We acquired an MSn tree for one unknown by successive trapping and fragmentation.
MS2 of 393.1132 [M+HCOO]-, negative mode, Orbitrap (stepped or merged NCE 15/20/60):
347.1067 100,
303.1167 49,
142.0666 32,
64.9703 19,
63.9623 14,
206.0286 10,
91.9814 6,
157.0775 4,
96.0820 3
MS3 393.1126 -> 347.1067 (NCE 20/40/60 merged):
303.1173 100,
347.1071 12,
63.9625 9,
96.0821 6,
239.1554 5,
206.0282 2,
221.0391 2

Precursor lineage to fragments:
C18H21N2O6S- -(CH2O2)-> C17H19N2O4S-
Question: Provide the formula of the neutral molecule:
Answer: C17H20N2O4S
Question: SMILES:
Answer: CCC1C(C(=O)O)CCN1S(=O)(=O)c1c(C)ccc2cccnc12
